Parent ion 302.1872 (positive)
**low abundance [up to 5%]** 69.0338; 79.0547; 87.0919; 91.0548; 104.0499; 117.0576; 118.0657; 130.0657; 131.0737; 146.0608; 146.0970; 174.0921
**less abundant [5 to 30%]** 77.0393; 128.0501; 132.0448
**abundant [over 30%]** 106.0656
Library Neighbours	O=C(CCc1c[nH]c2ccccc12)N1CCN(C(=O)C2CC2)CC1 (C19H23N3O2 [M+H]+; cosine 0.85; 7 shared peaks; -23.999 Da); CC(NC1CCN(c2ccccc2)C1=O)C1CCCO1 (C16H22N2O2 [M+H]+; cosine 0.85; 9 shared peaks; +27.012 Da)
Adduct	[M+H]+
Candidate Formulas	C12H26F3N3S (-0.1 ppm), C14H24FN3O3 (-0.8 ppm), C17H23N3O2 (+3.0 ppm), C14H27ClF3N (+5.0 ppm); 16 CHNOPSFCl formulas within 10 ppm
Formula	C17H23N3O2
Fragments	132.0448 C8H6NO+, 128.0501 C9H6N+, 106.0656 C7H8N+
Smiles	O=C(C)N1CCN(Cc2ccccc2NC(=O)C2CC2)CC1
Instrument	Bruker timsTOF Pro 2
Collision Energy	60 eV
